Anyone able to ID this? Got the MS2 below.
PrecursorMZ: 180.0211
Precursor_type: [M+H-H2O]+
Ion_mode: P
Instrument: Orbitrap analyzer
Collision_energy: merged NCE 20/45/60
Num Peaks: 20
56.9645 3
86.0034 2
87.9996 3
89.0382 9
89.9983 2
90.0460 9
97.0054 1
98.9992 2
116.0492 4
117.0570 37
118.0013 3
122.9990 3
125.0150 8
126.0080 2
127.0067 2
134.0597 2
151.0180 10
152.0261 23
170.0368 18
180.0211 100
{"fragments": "152.0261 C8H7ClN+; 151.0180 C8H6ClN+; 117.0570 C8H7N+", "neutral_losses": "CO (carbon monoxide) to 152.0261", "diagnostic_ions": "125.0150 = chlorobenzyl", "formula": "C9H8ClNO2", "rdbe": "6", "groups": "carboxylic acid; aniline nitrogen; benzene ring; aryl chloride", "smiles": "c12cc(Cl)c(C(=O)O)cc1CCN2"}
